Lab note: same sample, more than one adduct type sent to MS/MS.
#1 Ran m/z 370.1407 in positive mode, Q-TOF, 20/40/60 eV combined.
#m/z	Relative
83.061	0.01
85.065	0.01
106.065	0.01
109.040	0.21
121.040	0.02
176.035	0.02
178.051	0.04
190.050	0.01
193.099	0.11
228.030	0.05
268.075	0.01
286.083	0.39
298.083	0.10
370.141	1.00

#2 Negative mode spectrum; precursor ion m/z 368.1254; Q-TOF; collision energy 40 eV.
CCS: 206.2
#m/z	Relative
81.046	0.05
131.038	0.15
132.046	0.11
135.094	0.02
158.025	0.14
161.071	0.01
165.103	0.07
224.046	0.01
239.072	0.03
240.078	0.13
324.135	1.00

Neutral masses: 369.1334 from 370.1407 as [M+H]+, 369.1327 from 368.1254 as [M-H]-.
Candidate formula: C19H19N3O5
Assigned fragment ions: from the [M+H]+ precursor, 298.083 C15H12N3O4+, 286.083 C14H12N3O4+, 193.099 C10H13N2O2+, 178.051 C9H8NO3+, 109.040 C5H5N2O+
Can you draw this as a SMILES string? Cc1c(C(=O)Nc2ccc3oc(C(=O)O)cc3c2)cnn1C1CCOCC1
Name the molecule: 5-[5-methyl-1-(oxan-4-yl)-1H-pyrazole-4-amido]-1-benzofuran-2-carboxylic acid
